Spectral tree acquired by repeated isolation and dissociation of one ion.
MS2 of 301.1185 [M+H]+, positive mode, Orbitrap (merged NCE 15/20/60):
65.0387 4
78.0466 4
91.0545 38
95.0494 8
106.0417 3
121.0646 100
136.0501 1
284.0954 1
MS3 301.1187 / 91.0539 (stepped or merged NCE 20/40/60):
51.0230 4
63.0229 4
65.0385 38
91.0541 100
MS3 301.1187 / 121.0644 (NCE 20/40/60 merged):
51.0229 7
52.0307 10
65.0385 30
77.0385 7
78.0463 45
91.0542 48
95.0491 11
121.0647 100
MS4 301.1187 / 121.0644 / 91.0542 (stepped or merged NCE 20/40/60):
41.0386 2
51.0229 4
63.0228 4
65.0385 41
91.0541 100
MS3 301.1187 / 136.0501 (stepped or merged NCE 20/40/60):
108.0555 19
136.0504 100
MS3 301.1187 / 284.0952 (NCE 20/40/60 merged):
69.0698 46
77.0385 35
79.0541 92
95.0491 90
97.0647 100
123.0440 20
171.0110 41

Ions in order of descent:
C16H17N2O4+, minus C9H10N2O4 gives C7H7+
C16H17N2O4+, minus C8H8N2O3 gives C8H9O+, minus CH2O gives C7H7+
- Elemental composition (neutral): C16H16N2O4
- Suggested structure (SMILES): COc1cccc(CN(C)C(=O)c2ccc(C(=O)O)cn2)c1
